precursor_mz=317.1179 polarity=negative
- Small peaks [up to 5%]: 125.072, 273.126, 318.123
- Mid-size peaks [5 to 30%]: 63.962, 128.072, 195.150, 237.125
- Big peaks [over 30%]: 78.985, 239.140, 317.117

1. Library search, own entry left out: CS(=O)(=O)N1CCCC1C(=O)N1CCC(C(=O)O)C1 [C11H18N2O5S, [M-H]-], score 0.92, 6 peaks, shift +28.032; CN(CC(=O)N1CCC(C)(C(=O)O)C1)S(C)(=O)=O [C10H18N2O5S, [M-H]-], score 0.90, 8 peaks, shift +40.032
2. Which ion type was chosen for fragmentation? [M-H]-
3. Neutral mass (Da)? 318.1249
4. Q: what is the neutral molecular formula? C13H22N2O5S
5. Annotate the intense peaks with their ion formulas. 239.140 C12H19N2O3-, 237.125 C12H17N2O3-, 78.985 CH3O2S-
6. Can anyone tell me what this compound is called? 1-(1-methanesulfonylpiperidine-2-carbonyl)piperidine-3-carboxylic acid
7. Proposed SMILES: CS(=O)(=O)N1CCCCC1C(=O)N1CCCC(C(=O)O)C1
8. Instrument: Bruker timsTOF Pro 2
9. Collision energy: stepped 20/40/60 eV
10. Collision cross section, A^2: 180.2
